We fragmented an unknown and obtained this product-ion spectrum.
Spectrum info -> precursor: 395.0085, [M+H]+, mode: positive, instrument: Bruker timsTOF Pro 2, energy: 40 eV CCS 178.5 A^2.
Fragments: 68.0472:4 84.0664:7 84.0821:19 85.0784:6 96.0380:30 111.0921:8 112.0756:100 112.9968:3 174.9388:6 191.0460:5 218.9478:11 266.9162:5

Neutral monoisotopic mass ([M+H]+): 395.0085 - 1.0073 = 394.0012 Da
The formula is C13H16BrFN2O4S (+3.6 ppm, RDBE 6).
Major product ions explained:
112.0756 C6H10NO+, loss of C7H7BrFNO3S
111.0921 C6H11N2+, loss of C7H6BrFO4S
96.0380 C6H5F+, loss of C7H12BrN2O4S
84.0821 C5H10N+, loss of C8H7BrFNO4S; tetrahydropyridinium (piperidine type)
84.0664 C4H8N2+, loss of C9H9BrFO4S
Compound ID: 4-bromo-5-fluoro-2-methoxy-N-(1-methyl-2-oxopiperidin-4-yl)benzene-1-sulfonamide; molecular formula C13H16BrFN2O4S; SMILES COc1cc(Br)c(F)cc1S(=O)(=O)NC1CCN(C)C(=O)C1
